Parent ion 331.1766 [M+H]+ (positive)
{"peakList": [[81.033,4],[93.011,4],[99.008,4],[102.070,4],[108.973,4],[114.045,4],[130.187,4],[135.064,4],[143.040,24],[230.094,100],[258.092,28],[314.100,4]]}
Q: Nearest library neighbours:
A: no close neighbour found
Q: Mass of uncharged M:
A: 330.1692
Q: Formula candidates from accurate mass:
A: C17H22N4O3 (+0.4 ppm), C10H27N4O6P (+7.6 ppm), C12H28FN2O5P (-8.1 ppm); 41 CHNOPSFCl formulas within 10 ppm
Q: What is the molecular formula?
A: C17H22N4O3
Q: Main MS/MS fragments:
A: 81.033 C5H5O+
Q: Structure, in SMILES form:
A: CCN(CC(=O)NC(C)(C)C)C(=O)c1cc(-c2ccccn2)no1
Q: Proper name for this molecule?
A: N-tert-butyl-2-{N-ethyl-1-[3-(pyridin-2-yl)-1,2-oxazol-5-yl]formamido}acetamide
Q: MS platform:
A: Bruker timsTOF Pro 2
Q: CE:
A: 20/40/60 eV combined
Q: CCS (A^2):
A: 265.0
